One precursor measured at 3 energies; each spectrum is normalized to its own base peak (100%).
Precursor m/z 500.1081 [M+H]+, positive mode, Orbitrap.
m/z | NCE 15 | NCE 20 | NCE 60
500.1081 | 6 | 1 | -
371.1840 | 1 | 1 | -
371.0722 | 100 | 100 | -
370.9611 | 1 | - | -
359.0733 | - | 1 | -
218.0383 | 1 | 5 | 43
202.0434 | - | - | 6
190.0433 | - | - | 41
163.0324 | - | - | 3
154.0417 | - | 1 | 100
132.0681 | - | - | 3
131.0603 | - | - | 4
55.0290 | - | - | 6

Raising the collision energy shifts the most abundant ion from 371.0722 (C18H16ClN4OS+) to 154.0417 (C8H9ClN+).
1. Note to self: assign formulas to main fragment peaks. 371.0722 C18H16ClN4OS+; 218.0383 C10H8N3OS+; 190.0433 C9H8N3S+; 154.0417 C8H9ClN+
2. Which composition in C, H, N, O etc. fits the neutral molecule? C22H22ClN7OS2
3. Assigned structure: CCc1nnc(NC(=O)CSc2nnc(CNc3ccc(C)c(Cl)c3)n2-c2ccccc2)s1
